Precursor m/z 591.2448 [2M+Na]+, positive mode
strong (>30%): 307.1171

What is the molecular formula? C15H16N4O2. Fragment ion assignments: 307.1171 C15H16N4NaO2+. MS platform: Bruker timsTOF Pro 2. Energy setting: 40 eV. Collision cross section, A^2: 235.1.
